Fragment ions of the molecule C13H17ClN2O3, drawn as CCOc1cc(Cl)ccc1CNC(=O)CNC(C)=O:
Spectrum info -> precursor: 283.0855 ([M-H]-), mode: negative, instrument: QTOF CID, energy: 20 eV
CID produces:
intense, >30%:
115.0518 [C4H7N2O2-], 213.0437 [C9H10ClN2O2-], 255.0545 [C11H12ClN2O3-]
moderate, 5-30%:
73.0402 [C2H5N2O-], 97.0398 [C4H5N2O-], 126.9952 [C6H4ClO-], 156.0218 [C7H7ClNO-], 241.0742 [C11H14ClN2O2-]
faint, <5%:
283.0872 [C13H16ClN2O3-]
Ion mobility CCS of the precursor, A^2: 168.8
